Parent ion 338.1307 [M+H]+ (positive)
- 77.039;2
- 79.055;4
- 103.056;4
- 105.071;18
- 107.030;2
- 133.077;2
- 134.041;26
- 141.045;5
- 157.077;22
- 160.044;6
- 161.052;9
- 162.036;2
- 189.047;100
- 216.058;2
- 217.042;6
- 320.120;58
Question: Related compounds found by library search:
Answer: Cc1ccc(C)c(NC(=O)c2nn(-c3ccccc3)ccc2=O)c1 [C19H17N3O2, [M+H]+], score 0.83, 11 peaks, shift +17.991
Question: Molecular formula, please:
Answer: C19H16FN3O2
Question: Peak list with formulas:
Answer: 320.120 C19H15FN3O+; 189.047 C10H6FN2O+; 161.052 C9H6FN2+
Question: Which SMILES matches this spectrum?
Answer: CCc1ccc(NC(=O)c2nn(-c3ccc(F)cc3)ccc2=O)cc1
Question: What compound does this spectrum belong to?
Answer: N-(4-ethylphenyl)-1-(4-fluorophenyl)-4-oxo-1,4-dihydropyridazine-3-carboxamide
Question: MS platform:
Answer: Bruker timsTOF Pro 2
Question: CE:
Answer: 40 eV
Question: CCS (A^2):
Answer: 184.4
